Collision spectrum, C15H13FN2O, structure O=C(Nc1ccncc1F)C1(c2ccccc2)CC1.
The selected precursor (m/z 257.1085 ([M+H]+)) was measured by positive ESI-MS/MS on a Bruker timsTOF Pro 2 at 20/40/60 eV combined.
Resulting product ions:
- intense (above 30% of base peak): 91.054 [C7H7+] 115.055 [C9H7+] 117.070 257.110 [C15H14FN2O+]
- moderate (5-30%): 114.035 125.052 [C6H6FN2+]
Ion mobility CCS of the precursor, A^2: 159.4
